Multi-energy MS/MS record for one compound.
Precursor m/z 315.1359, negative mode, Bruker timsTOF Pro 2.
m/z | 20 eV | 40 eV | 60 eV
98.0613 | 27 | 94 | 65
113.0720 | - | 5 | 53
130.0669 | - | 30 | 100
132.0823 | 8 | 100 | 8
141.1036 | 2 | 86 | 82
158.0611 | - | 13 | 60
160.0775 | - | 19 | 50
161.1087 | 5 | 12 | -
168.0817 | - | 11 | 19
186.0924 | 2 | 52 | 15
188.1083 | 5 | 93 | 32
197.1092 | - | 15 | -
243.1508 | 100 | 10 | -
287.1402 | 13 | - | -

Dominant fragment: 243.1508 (C15H19N2O-) at low energy, 130.0669 (C9H8N-) at high energy.
- Adduct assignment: [M-H]-
- Which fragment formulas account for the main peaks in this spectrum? 287.1402 C16H19N2O3-, 243.1508 C15H19N2O-, 197.1092 C13H13N2-, 188.1083 C12H14NO-, 186.0924 C12H12NO-, 168.0817 C12H10N-, 160.0775 C10H10NO-, 158.0611 C10H8NO-
- Write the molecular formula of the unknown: C17H20N2O4
- Enter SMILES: O=C(O)C(=O)N1CCN(C(=O)C2(c3ccccc3)CCC2)CC1
